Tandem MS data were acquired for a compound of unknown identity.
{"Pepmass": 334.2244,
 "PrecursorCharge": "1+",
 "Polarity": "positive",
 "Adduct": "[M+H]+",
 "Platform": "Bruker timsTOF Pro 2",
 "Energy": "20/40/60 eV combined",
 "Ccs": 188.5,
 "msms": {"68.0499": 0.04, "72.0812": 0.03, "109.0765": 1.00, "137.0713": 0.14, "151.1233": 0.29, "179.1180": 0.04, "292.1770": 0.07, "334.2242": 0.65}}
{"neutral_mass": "333.2165", "precursor_ion": "C17H28N5O2+", "fragments": "292.1770 C14H22N5O2+, 179.1180 C10H15N2O+, 151.1233 C9H15N2+, 137.0713 C7H9N2O+, 109.0765 C6H9N2+, 72.0812 C4H10N+, 68.0499 C4H6N+", "neutral_losses": "C3H6 (propene) to 292.1770", "formula": "C17H27N5O2", "rdbe": "7", "groups": "amide; pyrazole", "smiles": "Cc1noc(C(NC(=O)Cc2c(C)nn(C(C)C)c2C)C(C)C)n1"}
